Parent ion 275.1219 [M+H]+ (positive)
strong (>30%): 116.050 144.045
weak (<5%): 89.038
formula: C15H18N2OS
fragments: 144.045 C9H6NO+, 116.050 C8H6N+
smiles: N1(C(=O)c2ccc3[nH]ccc3c2)CCSC(C)(C)C1
instrument: Bruker timsTOF Pro 2
collision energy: 40 eV
ccs: 163.1
